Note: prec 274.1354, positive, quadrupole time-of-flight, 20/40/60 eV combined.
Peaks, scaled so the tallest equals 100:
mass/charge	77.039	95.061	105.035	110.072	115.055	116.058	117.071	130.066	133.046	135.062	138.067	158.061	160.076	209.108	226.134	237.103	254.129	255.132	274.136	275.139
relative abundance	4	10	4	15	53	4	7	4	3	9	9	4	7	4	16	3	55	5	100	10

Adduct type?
[M+H]+
Neutral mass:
273.1277
Molecular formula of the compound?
C15H16FN3O
Number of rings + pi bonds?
9
Functional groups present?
amide, benzene ring, pyrazole
Propose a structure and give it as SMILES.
Cc1n[nH]c(C)c1NC(=O)C1CC1(F)c1ccccc1
